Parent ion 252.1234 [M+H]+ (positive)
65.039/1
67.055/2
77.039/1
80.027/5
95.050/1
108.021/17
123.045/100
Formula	C13H17NO4
Groups	carboxylic acid, amide, furan
Smiles	CCc1ccc(C(=O)NC2CCC(C(=O)O)C2)o1
Name	3-(5-ethylfuran-2-amido)cyclopentane-1-carboxylic acid
Instrument	Bruker timsTOF Pro 2
Collision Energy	60 eV
Ccs	157.1
